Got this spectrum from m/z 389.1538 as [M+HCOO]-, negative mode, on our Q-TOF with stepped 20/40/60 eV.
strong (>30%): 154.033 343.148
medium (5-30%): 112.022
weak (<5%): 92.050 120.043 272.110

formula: C19H24N2O2S
fragments: 343.148 C19H23N2O2S-, 154.033 C7H8NOS-, 112.022 C5H6NS-
smiles: CC(=O)NCc1ccc(C(=O)NCC(C)(C)c2ccc(C)cc2)s1
